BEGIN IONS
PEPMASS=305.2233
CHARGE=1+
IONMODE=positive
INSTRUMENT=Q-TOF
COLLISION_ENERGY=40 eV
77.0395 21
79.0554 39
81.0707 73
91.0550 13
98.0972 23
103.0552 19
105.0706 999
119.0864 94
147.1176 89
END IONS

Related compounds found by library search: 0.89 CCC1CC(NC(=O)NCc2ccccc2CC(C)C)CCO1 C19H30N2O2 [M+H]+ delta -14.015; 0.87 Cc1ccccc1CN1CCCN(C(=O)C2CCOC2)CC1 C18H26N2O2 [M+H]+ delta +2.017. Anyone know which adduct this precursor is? [M+H]+. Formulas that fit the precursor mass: C11H28N8S (+0.9 ppm), C16H33O3P (-2.3 ppm), C17H33ClO2 (-2.9 ppm), C18H28N2O2 (+3.1 ppm); 9 CHNOPSFCl formulas within 10 ppm. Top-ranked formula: C18H28N2O2. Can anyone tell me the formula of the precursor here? C18H29N2O2+. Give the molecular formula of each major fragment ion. 147.1176 C11H15+; 119.0864 C9H11+; 81.0707 C6H9+. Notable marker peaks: 77.0395 = phenyl. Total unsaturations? 6. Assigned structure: Cc1cccc(C(C)(C)CNC(=O)NC2CCC(O)CC2)c1.
